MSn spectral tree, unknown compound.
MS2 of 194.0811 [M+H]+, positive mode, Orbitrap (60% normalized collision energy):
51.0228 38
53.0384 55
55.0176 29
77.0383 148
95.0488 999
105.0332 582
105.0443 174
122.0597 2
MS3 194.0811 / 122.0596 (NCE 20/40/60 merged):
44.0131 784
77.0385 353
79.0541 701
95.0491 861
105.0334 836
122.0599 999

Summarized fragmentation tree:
C10H12NO3+, minus C3H4O2 gives C7H8NO+
Which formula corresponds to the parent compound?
C10H11NO3
Class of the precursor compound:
Benzene and substituted derivatives
Structure, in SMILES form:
c1ccc(C(=O)NCCC(=O)O)cc1
State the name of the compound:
Betamipron
